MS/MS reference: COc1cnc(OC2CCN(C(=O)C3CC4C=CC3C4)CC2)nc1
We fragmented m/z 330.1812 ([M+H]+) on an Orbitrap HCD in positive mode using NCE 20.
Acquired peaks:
| m/z | rel. int. |
|---|---|
| 84.0805 | 100 |
| 93.0696 | 3 |
| 121.0646 | 8 |
| 127.0499 | 38 |
| 136.0755 | 5 |
| 138.0911 | 95 |
| 204.1383 | 53 |
| 247.1079 | 12 |
| 264.1346 | 52 |
| 330.1817 | 32 |
